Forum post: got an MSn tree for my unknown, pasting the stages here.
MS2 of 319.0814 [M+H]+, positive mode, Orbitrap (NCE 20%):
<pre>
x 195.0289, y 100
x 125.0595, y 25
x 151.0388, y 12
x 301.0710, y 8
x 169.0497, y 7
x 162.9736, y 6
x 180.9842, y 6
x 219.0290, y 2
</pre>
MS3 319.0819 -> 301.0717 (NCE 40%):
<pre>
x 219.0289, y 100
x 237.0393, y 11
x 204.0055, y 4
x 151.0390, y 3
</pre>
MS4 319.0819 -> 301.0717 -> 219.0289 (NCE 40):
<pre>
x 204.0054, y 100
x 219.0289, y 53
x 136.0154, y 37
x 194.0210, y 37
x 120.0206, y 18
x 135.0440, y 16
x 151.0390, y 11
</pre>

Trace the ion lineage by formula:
C16H15O7+ -(H2O)-> C16H13O6+
{"formula": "C16H14O7", "class": "Benzene and substituted derivatives / Benzophenones", "np_class": "Polyketides > Aromatic polyketides > Benzophenones", "name": "methyl 2-(2,6-dihydroxy-4-methylbenzoyl)-3,5-dihydroxybenzoate", "smiles": "COC(=O)c1cc(O)cc(O)c1C(=O)c1c(O)cc(C)cc1O", "reported_from": "Aspergillus wentii"}
